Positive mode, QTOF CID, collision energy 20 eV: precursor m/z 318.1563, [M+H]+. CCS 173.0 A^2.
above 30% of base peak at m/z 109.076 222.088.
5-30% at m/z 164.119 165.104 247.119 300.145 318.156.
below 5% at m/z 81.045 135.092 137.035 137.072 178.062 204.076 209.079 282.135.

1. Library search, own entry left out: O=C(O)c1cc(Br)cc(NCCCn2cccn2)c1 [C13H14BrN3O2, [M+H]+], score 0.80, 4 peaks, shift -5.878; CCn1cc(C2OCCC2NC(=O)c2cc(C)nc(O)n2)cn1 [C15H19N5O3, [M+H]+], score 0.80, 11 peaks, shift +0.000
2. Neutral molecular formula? C15H19N5O3
3. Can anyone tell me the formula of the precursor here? C15H20N5O3+
4. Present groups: amide, methoxy, pyrazole
5. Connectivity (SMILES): CCn1cc(C2OCCC2NC(=O)c2ccc(OC)nn2)cn1
